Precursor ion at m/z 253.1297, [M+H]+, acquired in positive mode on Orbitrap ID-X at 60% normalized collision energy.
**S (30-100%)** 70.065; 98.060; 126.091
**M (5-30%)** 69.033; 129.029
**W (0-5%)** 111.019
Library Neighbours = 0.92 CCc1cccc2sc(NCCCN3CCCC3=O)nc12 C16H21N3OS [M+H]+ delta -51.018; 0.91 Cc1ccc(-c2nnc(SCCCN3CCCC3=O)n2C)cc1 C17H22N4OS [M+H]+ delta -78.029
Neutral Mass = 252.1222
Formula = C11H16N4O3
Diagnostic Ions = 70.065 = pyrrolinium (proline/pyrrolidine immonium)
Smiles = O=C1CC(C(=O)NCCCN2CCCC2=O)=NN1
